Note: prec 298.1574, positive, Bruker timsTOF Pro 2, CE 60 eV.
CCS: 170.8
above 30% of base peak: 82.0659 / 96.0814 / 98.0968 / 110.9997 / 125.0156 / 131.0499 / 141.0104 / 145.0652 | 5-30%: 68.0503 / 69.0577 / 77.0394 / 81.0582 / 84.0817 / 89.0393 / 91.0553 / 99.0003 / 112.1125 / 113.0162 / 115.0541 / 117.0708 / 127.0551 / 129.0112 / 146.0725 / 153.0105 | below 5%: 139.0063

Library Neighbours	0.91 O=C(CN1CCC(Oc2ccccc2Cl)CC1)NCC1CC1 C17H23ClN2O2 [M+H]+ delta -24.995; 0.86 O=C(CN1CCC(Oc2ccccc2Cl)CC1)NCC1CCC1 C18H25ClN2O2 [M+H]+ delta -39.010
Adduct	[M+H]+
Candidate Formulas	C16H24ClNO2 (+1.9 ppm), C10H19N9S (+5.8 ppm), C8H21FN7O2P (+7.7 ppm); 22 CHNOPSFCl formulas within 10 ppm
Formula	C16H24ClNO2
Precursor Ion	C16H25ClNO2+
Fragments	131.0499 C9H7O+, 125.0156 C7H6Cl+, 96.0814 C6H10N+
Diagnostic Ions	125.0156 = chlorobenzyl; 77.0394 = phenyl
Smiles	CC(C)(O)CCN1CCC(Oc2ccccc2Cl)CC1
